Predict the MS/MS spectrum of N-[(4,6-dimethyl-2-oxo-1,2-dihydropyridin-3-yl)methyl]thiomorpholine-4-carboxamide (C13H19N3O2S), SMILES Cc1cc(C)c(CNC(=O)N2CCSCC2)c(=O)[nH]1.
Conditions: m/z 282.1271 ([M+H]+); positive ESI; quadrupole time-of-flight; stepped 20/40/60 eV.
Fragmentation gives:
Peak m/z   height
136.076    100.0
179.082    20.8
108.081    15.8
93.058     10.1
104.053    9.0
107.073    2.0
